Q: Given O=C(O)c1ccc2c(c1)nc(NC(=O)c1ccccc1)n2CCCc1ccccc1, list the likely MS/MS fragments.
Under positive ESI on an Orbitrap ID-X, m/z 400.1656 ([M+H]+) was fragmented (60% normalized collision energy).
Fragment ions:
strong (>30%): 105.033
medium (5-30%): 91.054 95.049
weak (<5%): 77.038
